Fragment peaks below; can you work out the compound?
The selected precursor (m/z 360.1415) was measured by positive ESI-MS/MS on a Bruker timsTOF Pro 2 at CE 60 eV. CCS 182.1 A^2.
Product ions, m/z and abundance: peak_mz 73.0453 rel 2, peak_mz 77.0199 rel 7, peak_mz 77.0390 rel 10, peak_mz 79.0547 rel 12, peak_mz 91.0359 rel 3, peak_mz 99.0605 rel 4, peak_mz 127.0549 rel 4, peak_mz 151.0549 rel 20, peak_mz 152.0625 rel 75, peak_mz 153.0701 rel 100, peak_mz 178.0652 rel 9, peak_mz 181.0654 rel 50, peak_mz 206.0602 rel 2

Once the [M+H]+ adduct is accounted for, M = 360.1415 - 1.0073 = 359.1342 Da.
The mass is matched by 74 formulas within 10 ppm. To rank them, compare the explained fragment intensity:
C20H19F2NO3 +2.6 ppm, 100%
C18H16F3N5 -4.3 ppm, 100%
C20H22FNO2S -3.6 ppm, 97%
C16H18FN7S +3.8 ppm, 97%
C14H20F2N5O2P +5.4 ppm, 97%
Both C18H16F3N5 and C20H19F2NO3 rationalize the MS/MS pattern to the same extent, and the correct formula is C20H19F2NO3 (+2.6 ppm, RDBE 11).
The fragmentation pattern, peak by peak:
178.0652 C13H8N+, loss of C7H12F2O3
153.0701 C12H9+, loss of C8H11F2NO3
152.0625 C12H8+, loss of C8H12F2NO3
127.0549 C7H8FO+, loss of C13H12FNO2
99.0605 C6H8F+, loss of C14H12FNO3
79.0547 C6H7+, loss of C14H13F2NO3
77.0390 C6H5+, loss of C14H15F2NO3; phenyl
77.0199 C3H3F2+, loss of C17H17NO3
The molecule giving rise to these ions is CC1(C)C(CNC(=O)c2ccccc2-c2ccccc2C(=O)O)C1(F)F (C20H19F2NO3).
